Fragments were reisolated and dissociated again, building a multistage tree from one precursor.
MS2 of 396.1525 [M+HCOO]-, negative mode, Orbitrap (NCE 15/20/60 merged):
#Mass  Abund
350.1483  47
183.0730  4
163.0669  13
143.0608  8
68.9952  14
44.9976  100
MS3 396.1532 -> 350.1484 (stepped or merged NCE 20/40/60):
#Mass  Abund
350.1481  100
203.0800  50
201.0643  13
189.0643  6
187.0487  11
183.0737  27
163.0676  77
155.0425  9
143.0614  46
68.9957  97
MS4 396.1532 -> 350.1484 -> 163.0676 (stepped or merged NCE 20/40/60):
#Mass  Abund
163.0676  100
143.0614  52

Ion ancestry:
C19H21F3N3O3- -(CH2O2)-> C18H19F3N3O- -(C9H11F2NO)-> C9H8FN2-
1. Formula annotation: C18H20F3N3O
2. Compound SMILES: O=C(Cn1nc(C(F)(F)F)c2c1CCCC2)NCCc1ccccc1
